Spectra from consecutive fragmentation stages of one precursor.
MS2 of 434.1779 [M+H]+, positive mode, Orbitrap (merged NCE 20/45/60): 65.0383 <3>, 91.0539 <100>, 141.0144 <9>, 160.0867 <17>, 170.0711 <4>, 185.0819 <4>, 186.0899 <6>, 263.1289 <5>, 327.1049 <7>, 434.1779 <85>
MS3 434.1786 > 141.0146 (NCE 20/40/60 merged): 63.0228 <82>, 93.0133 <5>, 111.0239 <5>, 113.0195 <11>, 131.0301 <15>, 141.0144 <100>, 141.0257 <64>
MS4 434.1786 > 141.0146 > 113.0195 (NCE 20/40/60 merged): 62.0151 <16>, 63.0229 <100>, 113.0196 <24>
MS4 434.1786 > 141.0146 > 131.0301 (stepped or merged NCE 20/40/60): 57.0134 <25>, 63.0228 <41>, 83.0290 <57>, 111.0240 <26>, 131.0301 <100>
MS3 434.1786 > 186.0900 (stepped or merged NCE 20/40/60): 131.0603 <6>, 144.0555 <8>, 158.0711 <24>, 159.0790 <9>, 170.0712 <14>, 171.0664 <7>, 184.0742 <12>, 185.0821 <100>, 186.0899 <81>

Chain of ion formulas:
C24H22F2N5O+ -(C17H19N5)-> C7H3F2O+ -(CO)-> C6H3F2+
C24H22F2N5O+ -(C14H12F2NO)-> C10H10N4+
formula	C24H21F2N5O
smiles	O=C(c1cc(F)ccc1F)N1CCC2(C1)Nc1cccnc1N=C2NCc1ccccc1
